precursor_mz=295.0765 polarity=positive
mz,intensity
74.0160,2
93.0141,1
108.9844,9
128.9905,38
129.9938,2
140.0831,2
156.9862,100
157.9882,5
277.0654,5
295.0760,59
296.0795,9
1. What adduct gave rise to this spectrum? [M+H]+
2. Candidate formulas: C9H13F2N4O3P (-0.4 ppm), C10H15FN2O5S (+2.2 ppm), C13H12ClFN4O (+2.9 ppm), C10H18ClF3O2S (+8.2 ppm); 55 CHNOPSFCl formulas within 10 ppm
3. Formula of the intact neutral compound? C13H12ClFN4O
4. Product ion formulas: 277.0654 C13H11ClFN4+, 156.9862 C7H3ClFO+, 128.9905 C6H3ClF+, 108.9844 C6H2Cl+
5. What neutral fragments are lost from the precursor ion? H2O (water) to 277.0654
6. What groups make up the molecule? amide; benzene ring; aryl fluoride; aryl chloride
7. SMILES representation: Cc1nnc(NC(=O)c2ccc(F)cc2Cl)n1C1CC1
8. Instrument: Bruker timsTOF Pro 2
9. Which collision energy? stepped 20/40/60 eV
